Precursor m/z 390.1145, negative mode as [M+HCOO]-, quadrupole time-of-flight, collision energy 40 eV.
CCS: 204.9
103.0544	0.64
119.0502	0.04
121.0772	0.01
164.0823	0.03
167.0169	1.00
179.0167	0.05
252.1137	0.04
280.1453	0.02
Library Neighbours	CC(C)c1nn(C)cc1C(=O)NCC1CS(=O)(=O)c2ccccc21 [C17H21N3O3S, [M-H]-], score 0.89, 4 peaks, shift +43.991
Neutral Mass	345.1147
Formula	C17H19N3O3S
Name	1-cyclobutyl-N-[(1,1-dioxo-2,3-dihydro-1lambda6-benzothiophen-3-yl)methyl]-1H-pyrazole-4-carboxamide
Smiles	O=C(NCC1CS(=O)(=O)c2ccccc21)c1cnn(C2CCC2)c1
